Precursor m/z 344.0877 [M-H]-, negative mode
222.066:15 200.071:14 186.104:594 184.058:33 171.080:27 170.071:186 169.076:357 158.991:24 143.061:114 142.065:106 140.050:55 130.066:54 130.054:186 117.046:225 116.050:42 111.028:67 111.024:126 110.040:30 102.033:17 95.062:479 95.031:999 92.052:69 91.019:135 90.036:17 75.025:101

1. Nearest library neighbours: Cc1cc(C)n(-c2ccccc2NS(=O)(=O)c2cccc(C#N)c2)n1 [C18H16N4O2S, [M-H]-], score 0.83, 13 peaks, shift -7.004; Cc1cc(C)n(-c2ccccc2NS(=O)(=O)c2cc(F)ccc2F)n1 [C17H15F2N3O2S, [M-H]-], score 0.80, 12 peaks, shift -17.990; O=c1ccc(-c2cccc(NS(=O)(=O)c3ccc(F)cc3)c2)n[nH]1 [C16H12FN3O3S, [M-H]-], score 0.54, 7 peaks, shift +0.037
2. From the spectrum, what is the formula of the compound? C17H16FN3O2S
3. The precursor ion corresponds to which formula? C17H15FN3O2S-
4. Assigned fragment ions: 186.104 C11H12N3-, 169.076 C11H9N2-, 95.031 C6H4F-
5. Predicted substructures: aniline nitrogen, sulfonamide, benzene ring, pyrazole, aryl fluoride
6. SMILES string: Cc1cc(C)n(-c2ccccc2NS(=O)(=O)c2cccc(F)c2)n1
7. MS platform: Bruker timsTOF Pro 2
8. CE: 60 eV
9. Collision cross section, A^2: 176.2
